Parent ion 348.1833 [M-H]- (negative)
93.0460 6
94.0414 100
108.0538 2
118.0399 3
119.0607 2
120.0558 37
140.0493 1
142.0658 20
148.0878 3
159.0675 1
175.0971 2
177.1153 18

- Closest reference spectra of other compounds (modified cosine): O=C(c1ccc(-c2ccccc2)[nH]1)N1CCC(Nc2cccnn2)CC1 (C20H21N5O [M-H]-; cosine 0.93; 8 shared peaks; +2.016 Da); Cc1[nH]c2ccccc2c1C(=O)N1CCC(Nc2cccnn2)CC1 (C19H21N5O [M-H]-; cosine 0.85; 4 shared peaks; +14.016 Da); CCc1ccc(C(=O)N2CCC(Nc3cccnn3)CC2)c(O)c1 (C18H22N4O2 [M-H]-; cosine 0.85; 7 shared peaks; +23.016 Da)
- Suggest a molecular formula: C20H23N5O
- Precursor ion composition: C20H22N5O-
- What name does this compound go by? 2-(4-methyl-1H-indol-3-yl)-1-{4-[(pyridazin-3-yl)amino]piperidin-1-yl}ethan-1-one
- Write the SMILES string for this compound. C(C(=O)N1CCC(Nc2cccnn2)CC1)c1c[nH]c2cccc(C)c12
- Instrument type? Bruker timsTOF Pro 2
- Energy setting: 60 eV
- CCS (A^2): 180.0
